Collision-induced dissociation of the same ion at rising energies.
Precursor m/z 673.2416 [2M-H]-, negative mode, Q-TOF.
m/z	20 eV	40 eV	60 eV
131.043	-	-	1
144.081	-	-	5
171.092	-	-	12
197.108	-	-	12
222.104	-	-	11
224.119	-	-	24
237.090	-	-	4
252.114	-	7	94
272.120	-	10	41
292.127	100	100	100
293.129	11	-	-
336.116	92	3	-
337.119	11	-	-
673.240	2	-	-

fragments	336.116 C16H16F2N3O3-; 272.120 C15H15FN3O-; 252.114 C15H14N3O-; 224.119 C14H14N3-; 222.104 C14H12N3-
formula	C16H17F2N3O3
smiles	Cn1ncc(C(=O)Nc2ccc(C(C)(C)C(=O)O)cc2)c1C(F)F
